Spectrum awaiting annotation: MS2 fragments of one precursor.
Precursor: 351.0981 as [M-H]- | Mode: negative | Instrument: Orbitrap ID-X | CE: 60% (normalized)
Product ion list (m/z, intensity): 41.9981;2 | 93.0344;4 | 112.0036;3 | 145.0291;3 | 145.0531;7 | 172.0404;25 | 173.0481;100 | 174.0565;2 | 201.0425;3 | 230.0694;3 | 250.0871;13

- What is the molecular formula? C19H16N2O5
- Structure, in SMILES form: Cc1nc(C(=O)NCC(=O)O)c(O)c2ccc(Oc3ccccc3)cc12
- Identity: Roxadustat
